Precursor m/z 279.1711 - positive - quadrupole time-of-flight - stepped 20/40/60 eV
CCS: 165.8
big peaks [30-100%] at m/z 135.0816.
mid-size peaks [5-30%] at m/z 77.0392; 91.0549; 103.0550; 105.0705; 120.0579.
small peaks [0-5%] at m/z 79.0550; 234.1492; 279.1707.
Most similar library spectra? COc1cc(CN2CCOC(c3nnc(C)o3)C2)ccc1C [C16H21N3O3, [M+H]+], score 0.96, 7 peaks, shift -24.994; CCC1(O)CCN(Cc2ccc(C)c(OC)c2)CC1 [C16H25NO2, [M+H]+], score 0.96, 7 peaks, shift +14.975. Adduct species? [M+H]+. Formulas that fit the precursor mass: C15H22N2O3 (+2.8 ppm), C13H27O4P (-3.1 ppm), C13H24F2N2S (+3.6 ppm), C14H27ClO3 (-3.8 ppm), C9H23N6O2P (+6.5 ppm); 13 CHNOPSFCl formulas within 10 ppm. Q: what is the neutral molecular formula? C15H22N2O3. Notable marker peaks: 91.0549 = benzyl/tropylium, 77.0392 = phenyl. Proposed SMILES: Cc1ccc(CN2CCOC(C)C2C(N)=O)cc1OC. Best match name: (2R,3S)-4-[(3-methoxy-4-methylphenyl)methyl]-2-methylmorpholine-3-carboxamide.
